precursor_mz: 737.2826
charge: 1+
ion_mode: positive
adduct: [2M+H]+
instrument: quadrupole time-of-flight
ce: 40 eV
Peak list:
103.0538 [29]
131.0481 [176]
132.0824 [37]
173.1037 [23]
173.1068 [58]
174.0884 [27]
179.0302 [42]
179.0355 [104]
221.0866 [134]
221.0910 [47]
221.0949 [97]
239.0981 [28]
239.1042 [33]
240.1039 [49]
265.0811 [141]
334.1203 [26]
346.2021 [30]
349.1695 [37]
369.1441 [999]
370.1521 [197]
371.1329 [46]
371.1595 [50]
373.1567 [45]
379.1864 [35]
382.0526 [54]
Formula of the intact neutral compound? C20H20N2O5. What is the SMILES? O=C(O)COc1cccc(C(=O)N2CCNC(=O)CC2c2ccccc2)c1.
